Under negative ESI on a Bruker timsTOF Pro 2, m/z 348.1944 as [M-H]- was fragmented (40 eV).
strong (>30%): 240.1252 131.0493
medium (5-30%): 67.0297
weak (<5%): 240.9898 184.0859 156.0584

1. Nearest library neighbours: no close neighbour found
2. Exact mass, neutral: 349.2015
3. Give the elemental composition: C19H23N7
4. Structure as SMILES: Cc1cc(CNc2nc3ccccc3n2CCCn2ccnc2)n(C)n1
5. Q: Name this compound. N-[(1,3-dimethyl-1H-pyrazol-5-yl)methyl]-1-[3-(1H-imidazol-1-yl)propyl]-1H-1,3-benzodiazol-2-amine
